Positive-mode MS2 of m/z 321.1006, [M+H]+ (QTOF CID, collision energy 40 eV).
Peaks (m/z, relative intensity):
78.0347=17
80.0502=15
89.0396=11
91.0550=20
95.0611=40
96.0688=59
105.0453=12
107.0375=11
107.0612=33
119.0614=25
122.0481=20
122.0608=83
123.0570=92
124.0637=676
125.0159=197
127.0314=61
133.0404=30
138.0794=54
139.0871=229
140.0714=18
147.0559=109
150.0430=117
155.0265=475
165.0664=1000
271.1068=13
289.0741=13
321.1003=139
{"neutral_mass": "320.0928", "precursor_ion": "C16H18ClN2O3+", "formula": "C16H17ClN2O3", "groups": "amide, methoxy, benzene ring, pyridine, aryl chloride", "smiles": "c1(NC(=O)Cc2c(Cl)cccc2OC)ccc(OC)nc1C", "name": "2-(2-chloro-6-methoxyphenyl)-N-(6-methoxy-2-methylpyridin-3-yl)acetamide"}
